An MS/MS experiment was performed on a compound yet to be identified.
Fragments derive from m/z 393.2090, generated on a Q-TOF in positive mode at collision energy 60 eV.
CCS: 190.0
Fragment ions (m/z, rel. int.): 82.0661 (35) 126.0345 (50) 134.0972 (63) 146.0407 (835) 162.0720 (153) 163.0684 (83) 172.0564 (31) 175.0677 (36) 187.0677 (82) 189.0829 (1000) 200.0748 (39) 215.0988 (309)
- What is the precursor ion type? [M+H]+
- Theoretical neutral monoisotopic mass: 392.2012
- Looking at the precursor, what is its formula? C23H26FN4O+
- Write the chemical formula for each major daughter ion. 215.0988 C13H12FN2+, 189.0829 C11H10FN2+, 187.0677 C11H8FN2+, 163.0684 C9H8FN2+, 146.0407 C9H5FN+
- Peak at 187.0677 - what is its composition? C11H8FN2+
- Loss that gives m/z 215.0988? C10H14N2O
- Formula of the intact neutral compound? C23H25FN4O
- Calculate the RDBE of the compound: 13
- What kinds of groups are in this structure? amide; tertiary amine; aniline nitrogen; benzene ring; pyridine; piperazine; aryl fluoride
- What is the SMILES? Cc1cccc(C)c1NC(=O)CN1CCN(c2ccc3ccc(F)cc3n2)CC1
